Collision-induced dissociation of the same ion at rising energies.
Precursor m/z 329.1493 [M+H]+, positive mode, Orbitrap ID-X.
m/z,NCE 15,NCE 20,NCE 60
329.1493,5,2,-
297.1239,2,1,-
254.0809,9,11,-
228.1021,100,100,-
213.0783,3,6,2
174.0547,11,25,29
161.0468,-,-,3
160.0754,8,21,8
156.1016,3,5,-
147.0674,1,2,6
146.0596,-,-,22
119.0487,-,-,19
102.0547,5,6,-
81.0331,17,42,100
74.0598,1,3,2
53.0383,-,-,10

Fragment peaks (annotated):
254.0809 C15H12NO3+; 174.0547 C10H8NO2+; 146.0596 C9H8NO+; 81.0331 C5H5O+
Chemical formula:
C18H20N2O4
In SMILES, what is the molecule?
COCCN(Cc1ccoc1)C(=O)c1cc2ccc(OC)cc2[nH]1
